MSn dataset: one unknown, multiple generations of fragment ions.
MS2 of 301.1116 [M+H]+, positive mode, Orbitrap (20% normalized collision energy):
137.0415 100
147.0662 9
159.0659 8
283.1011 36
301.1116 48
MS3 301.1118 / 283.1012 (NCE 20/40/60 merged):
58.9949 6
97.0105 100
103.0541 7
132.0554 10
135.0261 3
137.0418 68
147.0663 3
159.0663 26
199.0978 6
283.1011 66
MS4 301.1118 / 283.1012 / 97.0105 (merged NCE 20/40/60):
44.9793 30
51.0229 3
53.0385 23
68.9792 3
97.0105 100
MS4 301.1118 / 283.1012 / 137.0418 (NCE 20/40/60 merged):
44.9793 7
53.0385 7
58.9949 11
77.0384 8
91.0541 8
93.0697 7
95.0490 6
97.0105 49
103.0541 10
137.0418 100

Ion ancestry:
C15H17N4OS+, minus H2O gives C15H15N4S+, minus C10H10N4 gives C5H5S+
C15H17N4OS+, minus H2O gives C15H15N4S+, minus C7H6N4 gives C8H9S+
Q: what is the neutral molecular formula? C15H16N4OS. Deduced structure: CC(O)(CNc1ncnc2cnccc12)Cc1ccsc1.
